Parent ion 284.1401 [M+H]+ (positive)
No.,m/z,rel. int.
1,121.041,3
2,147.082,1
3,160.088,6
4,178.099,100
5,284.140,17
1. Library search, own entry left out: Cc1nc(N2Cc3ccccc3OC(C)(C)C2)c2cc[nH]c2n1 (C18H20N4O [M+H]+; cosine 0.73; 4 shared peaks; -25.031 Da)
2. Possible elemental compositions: C13H18FN3O3 (-1.4 ppm), C8H19ClFN7O (+1.6 ppm), C16H17N3O2 (+2.6 ppm), C10H19F2N3O4 (-5.4 ppm), C9H14FN9O (+8.1 ppm); 20 CHNOPSFCl formulas within 10 ppm
3. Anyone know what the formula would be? C16H17N3O2
4. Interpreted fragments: 178.099 C9H12N3O+; 160.088 C9H10N3+
5. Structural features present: amide, benzene ring
6. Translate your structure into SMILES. Cc1ccc(C(=O)N2Cc3ccccc3OC(C)C2)nn1
7. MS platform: Bruker timsTOF Pro 2
8. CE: 20 eV
9. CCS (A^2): 163.4
